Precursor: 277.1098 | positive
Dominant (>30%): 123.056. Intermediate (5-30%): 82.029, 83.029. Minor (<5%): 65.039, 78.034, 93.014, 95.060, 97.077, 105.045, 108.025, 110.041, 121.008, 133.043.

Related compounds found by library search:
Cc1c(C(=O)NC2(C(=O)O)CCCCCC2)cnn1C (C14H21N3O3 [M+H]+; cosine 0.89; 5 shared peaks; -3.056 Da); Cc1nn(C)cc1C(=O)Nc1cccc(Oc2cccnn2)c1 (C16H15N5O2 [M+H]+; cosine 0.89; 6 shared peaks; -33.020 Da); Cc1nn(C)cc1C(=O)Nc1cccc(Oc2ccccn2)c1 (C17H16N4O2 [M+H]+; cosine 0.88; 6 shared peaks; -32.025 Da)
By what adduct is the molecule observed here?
[M+H]+
Chemical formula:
C13H13FN4O2
How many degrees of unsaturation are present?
9
Best-matching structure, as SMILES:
c1(NC(=O)c2cnn(C)c2C)ccc(F)c(C(N)=O)c1
MS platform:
Bruker timsTOF Pro 2
Which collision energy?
60 eV
CCS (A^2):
158.6
